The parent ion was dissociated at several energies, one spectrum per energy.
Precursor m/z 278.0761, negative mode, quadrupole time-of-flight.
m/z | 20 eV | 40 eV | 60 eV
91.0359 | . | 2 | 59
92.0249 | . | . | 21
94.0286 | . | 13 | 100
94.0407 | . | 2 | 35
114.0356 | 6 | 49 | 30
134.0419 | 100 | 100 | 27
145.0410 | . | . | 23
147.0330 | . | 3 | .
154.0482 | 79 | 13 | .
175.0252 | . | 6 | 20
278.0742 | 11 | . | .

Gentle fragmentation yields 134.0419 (C5H6F2NO-) as the main ion, while stronger fragmentation makes 94.0286 (C5H4NO-) the main ion.
{"adduct": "[M-H]-", "fragments": "154.0482 C5H7F3NO-; 145.0410 C8H5N2O-; 134.0419 C5H6F2NO-; 114.0356 C5H5FNO-; 94.0407 C4H4N3-; 94.0286 C5H4NO-; 92.0249 C4H2N3-; 91.0359 C4H5F2-", "formula": "C10H12F3N3O3", "smiles": "FC(F)(F)C(C)CC(=O)Nc1ccn(CC(=O)O)n1"}
